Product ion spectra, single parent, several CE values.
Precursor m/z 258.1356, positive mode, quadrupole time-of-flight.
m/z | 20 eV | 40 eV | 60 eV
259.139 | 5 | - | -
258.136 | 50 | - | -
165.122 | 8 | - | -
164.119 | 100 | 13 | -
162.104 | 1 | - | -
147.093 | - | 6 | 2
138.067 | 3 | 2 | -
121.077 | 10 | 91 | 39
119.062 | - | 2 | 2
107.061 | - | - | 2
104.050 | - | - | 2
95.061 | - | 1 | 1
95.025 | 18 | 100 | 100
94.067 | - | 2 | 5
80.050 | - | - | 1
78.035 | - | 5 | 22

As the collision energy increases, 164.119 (C9H14N3+) gives way to 95.025 (C4H3N2O+) as the dominant ion.
adduct: [M+H]+
fragments: 164.119 C9H14N3+, 121.077 C7H9N2+, 95.025 C4H3N2O+, 78.035 C5H4N+
formula: C13H15N5O
smiles: O=C(c1cn[nH]c1)N1CCN(c2ccccn2)CC1
